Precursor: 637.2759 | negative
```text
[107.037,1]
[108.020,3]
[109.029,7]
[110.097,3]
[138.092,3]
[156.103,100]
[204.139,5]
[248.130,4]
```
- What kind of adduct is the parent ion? [2M-H]-
- Assigned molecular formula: C17H21NO5
- Fragment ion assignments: 204.139 C13H18NO-, 156.103 C8H14NO2-, 109.029 C6H5O2-
- What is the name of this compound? 3-[1-(2,3-dihydro-1,4-benzodioxine-2-carbonyl)piperidin-2-yl]propanoic acid
- Best-matching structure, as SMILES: O=C(O)CCC1CCCCN1C(=O)C1COc2ccccc2O1
- Instrument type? Bruker timsTOF Pro 2
- Energy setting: 60 eV
- CCS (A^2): 238.6
